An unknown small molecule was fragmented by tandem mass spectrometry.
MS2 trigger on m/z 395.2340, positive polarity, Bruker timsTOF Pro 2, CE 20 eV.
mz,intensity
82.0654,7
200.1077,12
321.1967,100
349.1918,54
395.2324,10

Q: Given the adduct [M+H]+, what is the neutral mass? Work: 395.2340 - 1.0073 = 394.2267 Da.
Formula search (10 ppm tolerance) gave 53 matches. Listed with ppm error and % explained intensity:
C24H30N2O3 +2.7 ppm, 100%
C19H31ClN6O +4.9 ppm, 100%
C18H31N6O2P +5.4 ppm, 100%
C17H27FN8O2 +6.7 ppm, 100%
Fragment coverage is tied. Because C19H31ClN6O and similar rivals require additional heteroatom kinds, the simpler C24H30N2O3 is chosen (+2.7 ppm; RDBE 11).
Reading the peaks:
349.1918 C22H25N2O2+, loss of ethanol (C2H6O)
321.1967 C21H25N2O+, loss of C3H6O2
200.1077 C13H14NO+, loss of C11H17NO2
82.0654 C5H8N+, loss of C19H23NO3
Bond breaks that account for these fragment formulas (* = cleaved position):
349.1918 *C(C(=O)N1CCC(NC(=O)CCc2ccccc2)CC1)c1ccccc1
200.1077 *C1CCN(C(=O)C(*)c2ccccc2)CC1
82.0654 *C1CCN(*)CC1
These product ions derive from CCOC(C(=O)N1CCC(NC(=O)CCc2ccccc2)CC1)c1ccccc1, molecular formula C24H30N2O3.
